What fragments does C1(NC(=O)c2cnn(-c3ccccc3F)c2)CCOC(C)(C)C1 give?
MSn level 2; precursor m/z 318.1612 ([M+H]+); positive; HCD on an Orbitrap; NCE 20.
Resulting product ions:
# TALL [above 30% of base peak]
95.0856 [C7H11+], 189.0461 [C10H6FN2O+], 206.0727 [C10H9FN3O+]
# MEDIUM [5-30%]
56.0495 [C3H6N+], 69.0699 [C5H9+], 113.0962 [C7H13O+], 262.0990 [C13H13FN3O2+], 318.1612 [C17H21FN3O2+]
